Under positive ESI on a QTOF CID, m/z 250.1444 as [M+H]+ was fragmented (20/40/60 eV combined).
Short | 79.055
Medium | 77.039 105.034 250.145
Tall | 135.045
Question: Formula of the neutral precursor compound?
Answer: C14H19NO3
Question: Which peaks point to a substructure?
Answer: 77.039 = phenyl
Question: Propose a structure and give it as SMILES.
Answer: OC1CCC(NCc2cccc3c2OCO3)CC1
